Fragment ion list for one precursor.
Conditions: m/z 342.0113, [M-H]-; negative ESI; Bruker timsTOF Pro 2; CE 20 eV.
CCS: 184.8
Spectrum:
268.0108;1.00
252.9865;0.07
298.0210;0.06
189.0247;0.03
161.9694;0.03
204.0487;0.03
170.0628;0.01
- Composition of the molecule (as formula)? C13H13NO6S2
- In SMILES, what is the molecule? COc1cc(S(=O)(=O)Nc2ccsc2)cc(C(=O)O)c1OC
